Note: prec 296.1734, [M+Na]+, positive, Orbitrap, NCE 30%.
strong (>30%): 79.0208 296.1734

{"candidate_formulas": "C16H23N3O (+0.2 ppm), C13H24FN3O2 (-3.9 ppm)", "formula": "C16H23N3O"}
